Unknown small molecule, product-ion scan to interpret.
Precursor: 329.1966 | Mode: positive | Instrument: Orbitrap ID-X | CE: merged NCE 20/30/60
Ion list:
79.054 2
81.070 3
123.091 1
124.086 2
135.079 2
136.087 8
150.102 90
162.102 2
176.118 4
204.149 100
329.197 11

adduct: [M+H]+
neutral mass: 328.1899
precursor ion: C18H25N4O2+
fragments: 204.149 C12H18N3+; 176.118 C10H14N3+; 150.102 C8H12N3+; 136.087 C7H10N3+
formula: C18H24N4O2
rdbe: 9
groups: methoxy, aniline nitrogen, pyridine, piperidine, pyrimidine
smiles: C(C)c1cnc(N2CCCC(COc3cccc(OC)n3)C2)nc1
